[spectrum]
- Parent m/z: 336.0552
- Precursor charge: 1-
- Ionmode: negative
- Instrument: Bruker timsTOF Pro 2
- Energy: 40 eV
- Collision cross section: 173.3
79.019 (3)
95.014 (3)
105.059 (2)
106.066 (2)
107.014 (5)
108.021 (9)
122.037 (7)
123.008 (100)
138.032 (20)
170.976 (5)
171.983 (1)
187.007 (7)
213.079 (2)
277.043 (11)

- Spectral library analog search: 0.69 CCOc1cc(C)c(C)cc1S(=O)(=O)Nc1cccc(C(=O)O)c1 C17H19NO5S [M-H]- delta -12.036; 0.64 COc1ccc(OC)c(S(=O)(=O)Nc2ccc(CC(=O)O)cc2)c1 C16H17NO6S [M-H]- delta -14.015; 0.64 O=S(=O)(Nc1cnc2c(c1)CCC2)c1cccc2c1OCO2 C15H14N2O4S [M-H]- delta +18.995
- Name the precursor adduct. [M-H]-
- Neutral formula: C15H15NO6S
- Sum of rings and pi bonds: 9
- Annotated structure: COc1ccc(O)c(S(=O)(=O)Nc2cccc(CC(=O)O)c2)c1
